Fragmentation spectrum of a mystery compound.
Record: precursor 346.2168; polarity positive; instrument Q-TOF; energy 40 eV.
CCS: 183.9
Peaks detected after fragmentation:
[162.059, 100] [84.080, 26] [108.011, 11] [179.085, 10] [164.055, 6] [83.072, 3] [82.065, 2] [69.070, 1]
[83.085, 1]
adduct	[M+H]+
formula	C16H31N3O3S
smiles	CCC1CCCCC1CNC(=O)NC1CCCN(S(C)(=O)=O)C1
